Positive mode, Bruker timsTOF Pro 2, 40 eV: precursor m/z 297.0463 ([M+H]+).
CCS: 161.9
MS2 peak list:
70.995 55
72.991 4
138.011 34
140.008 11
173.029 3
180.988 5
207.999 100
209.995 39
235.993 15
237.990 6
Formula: C13H13ClN2O2S
Groups: amide; benzene ring; thiazole; aryl chloride
Smiles: CON(C)C(=O)Cc1csc(-c2ccccc2Cl)n1
Name: 2-[2-(2-chlorophenyl)-1,3-thiazol-4-yl]-N-methoxy-N-methylacetamide
